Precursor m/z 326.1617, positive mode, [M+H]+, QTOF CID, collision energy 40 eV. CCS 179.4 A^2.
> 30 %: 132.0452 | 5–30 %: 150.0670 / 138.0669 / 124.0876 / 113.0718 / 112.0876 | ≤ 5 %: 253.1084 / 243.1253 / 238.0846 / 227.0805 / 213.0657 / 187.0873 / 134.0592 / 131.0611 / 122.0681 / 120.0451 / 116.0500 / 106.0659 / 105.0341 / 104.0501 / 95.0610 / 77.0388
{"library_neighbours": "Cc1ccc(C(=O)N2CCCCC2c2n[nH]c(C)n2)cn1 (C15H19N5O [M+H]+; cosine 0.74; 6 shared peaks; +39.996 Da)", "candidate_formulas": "C17H19N5O2 (+1.7 ppm), C17H27NOS2 (+3.1 ppm), C13H25ClFN3O3 (-7.5 ppm), C14H29ClNO3P (-9.0 ppm); 31 CHNOPSFCl formulas within 10 ppm", "formula": "C17H19N5O2", "fragments": "253.1084 C14H13N4O+; 150.0670 C7H8N3O+; 138.0669 C6H8N3O+; 132.0452 C8H6NO+; 131.0611 C8H7N2+; 124.0876 C6H10N3+; 120.0451 C7H6NO+; 112.0876 C5H10N3+", "name": "2-({[(1,3-dimethyl-1H-pyrazol-5-yl)carbamoyl]methyl}amino)-N-(prop-2-yn-1-yl)benzamide", "smiles": "Cn1nc(C)cc1NC(=O)CNc1ccccc1C(=O)NCC#C"}
